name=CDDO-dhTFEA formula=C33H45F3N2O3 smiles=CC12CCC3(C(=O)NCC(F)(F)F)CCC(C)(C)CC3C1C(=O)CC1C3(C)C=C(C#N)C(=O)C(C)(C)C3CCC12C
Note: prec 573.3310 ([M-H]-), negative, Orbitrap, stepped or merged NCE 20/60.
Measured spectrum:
m_z:146.061, int:182; m_z:172.076, int:31; m_z:188.108, int:22; m_z:228.139, int:22; m_z:241.159, int:49; m_z:418.274, int:46; m_z:432.290, int:162; m_z:446.305, int:162; m_z:543.283, int:176; m_z:573.329, int:999
